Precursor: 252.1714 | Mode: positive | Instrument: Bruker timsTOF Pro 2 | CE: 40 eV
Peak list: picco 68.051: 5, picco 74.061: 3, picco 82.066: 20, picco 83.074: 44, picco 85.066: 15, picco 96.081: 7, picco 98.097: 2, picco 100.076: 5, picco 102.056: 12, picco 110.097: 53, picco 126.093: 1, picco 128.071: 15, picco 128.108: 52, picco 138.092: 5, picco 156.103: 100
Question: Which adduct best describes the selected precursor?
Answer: [M+H]+
Question: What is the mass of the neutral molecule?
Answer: 251.1634
Question: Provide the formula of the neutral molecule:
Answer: C13H21N3O2
Question: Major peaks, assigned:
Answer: 156.103 C8H14NO2+; 128.108 C7H14NO+; 110.097 C7H12N+
Question: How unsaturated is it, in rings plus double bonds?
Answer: 5
Question: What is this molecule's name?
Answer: 2-[3-(3,5-dimethyl-1H-pyrazol-1-yl)piperidin-1-yl]propanoic acid
Question: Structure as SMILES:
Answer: Cc1cc(C)n(C2CCCN(C(C)C(=O)O)C2)n1
